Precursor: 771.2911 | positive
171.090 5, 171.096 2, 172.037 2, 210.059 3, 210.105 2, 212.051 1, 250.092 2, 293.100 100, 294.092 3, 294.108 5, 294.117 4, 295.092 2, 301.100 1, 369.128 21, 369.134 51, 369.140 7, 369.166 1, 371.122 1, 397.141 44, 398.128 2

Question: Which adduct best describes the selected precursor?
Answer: [2M+Na]+
Question: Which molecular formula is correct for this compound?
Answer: C20H18N6O2
Question: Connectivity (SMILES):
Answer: O=C(Cn1nnc2ccccc2c1=O)NCc1ccccc1Cn1cccn1
Question: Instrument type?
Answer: Bruker timsTOF Pro 2
Question: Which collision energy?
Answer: 60 eV
Question: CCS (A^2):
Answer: 261.6
